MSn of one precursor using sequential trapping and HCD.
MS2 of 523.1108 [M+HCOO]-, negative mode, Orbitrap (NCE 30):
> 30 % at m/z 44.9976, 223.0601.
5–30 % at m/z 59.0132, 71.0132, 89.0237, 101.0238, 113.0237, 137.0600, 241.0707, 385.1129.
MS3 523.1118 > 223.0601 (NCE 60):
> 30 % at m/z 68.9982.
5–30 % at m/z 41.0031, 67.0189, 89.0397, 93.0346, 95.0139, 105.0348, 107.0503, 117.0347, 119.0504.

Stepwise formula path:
C20H27O14S- -(C9H16O9S)-> C11H11O5-
Suggest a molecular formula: C19H26O12S
Class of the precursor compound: Lipids and lipid-like molecules > Prenol lipids
Biosynthetic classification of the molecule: Terpenoids / Monoterpenoids
Translate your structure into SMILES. C1(O)C=C(COC(=O)SC)C2C(OC3OC(CO)C(O)C(O)C3O)OC=C(C(=O)OC)C12
Which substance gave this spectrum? Paederosidic acid methyl ester
